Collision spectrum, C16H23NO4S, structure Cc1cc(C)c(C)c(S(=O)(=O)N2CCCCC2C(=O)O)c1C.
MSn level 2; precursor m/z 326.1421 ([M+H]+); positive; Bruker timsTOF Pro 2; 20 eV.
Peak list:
84.0808 [86] [C5H10N+]
128.0713 [3] [C6H10NO2+]
133.1017 [100] [C10H13+]
135.1164 [8] [C10H15+]
161.1073 [2]
164.0379 [5] [C5H10NO3S+]
197.0630 [2] [C10H13O2S+]
280.1372 [68] [C15H22NO2S+]
326.1417 [5] [C16H24NO4S+]
Ion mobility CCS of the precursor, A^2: 167.4
